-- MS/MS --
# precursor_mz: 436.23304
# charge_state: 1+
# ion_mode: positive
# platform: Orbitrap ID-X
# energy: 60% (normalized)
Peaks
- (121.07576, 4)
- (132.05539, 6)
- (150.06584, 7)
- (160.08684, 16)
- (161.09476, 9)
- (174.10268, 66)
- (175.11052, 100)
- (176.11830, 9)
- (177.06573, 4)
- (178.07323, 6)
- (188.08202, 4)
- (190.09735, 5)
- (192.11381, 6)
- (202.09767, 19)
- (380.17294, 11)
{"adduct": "[M+H]+", "formula": "C24H29N5O3", "fragments": "202.09767 C11H12N3O+; 175.11052 C10H13N3+; 174.10268 C10H12N3+", "groups": "amide; lactam; benzene ring; pyridine; pyrazole", "smiles": "Cc1nn(C(C)(C)C)c2nc(C(C)C)cc(C(=O)Nc3ccc4c(c3)OCC(=O)N4C)c12"}
